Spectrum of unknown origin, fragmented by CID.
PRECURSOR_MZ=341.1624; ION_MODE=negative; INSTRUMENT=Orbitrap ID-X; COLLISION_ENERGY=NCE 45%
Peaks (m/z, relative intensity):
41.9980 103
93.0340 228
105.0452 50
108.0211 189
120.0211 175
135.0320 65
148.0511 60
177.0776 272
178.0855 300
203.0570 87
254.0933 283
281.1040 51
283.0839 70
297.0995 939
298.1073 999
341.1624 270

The [M-H]- assignment implies a neutral mass of 341.1624 + 1.0073 = 342.1697 Da.
Mass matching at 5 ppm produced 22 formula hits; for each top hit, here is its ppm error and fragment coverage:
C11H22N10OS -0.6 ppm, 89%
C9H24FN8O3P +1.1 ppm, 90%
C18H22N4O3 +1.4 ppm, 100%
C15H23FN4O4 -1.9 ppm, 89%
C18H30O2S2 +2.8 ppm, 84%
best_formula=C18H22N4O3 ppm_error=+1.4 rdbe=10
Here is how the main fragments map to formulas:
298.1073 C15H14N4O3-, loss of C3H7
297.0995 C15H13N4O3-, loss of C3H8
254.0933 C14H12N3O2-, loss of C4H9NO
178.0855 C8H10N4O-, loss of C10H11O2
177.0776 C8H9N4O-, loss of C10H12O2
Substructure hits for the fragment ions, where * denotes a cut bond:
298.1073 *Oc1ccc(C(=O)Nc2nn(C)c3c2C(C)CC(=O)N3)cc1
297.0995 *Oc1ccc(C(=O)Nc2nn(C)c3c2C(C)CC(=O)N3)cc1
254.0933 *c1c(NC(=O)c2ccc(OC(C)C)cc2)nn(C)c1*
178.0855 *Nc1nn(C)c2c1C(C)CC(=O)N2
Everything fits c1(NC(=O)c2ccc(OC(C)C)cc2)nn(C)c2c1C(C)CC(=O)N2, a C18H22N4O3 molecule.
